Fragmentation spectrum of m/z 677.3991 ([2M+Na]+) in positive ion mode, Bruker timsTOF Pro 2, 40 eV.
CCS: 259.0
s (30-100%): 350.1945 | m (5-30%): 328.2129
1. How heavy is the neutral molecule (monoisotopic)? 327.2046
2. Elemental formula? C17H29NO5
